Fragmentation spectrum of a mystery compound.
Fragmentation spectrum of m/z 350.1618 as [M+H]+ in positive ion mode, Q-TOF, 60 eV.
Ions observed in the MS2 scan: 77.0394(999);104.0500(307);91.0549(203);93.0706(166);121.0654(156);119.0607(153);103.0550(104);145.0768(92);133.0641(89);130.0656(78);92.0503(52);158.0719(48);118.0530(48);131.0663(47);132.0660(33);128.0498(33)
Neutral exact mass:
349.1539
Identify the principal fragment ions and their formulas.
133.0641 C9H9O+, 130.0656 C9H8N+, 121.0654 C8H9O+, 104.0500 C7H6N+, 103.0550 C8H7+, 93.0706 C7H9+, 91.0549 C7H7+, 77.0394 C6H5+
Which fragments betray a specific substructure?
77.0394 = phenyl
Chemical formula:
C19H19N5O2
Degrees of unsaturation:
13
SMILES:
CC(Oc1ccccc1)C(=O)Nc1ccccc1-c1nnnn1C1CC1
Name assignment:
N-[2-(1-cyclopropyl-1H-1,2,3,4-tetrazol-5-yl)phenyl]-2-phenoxypropanamide
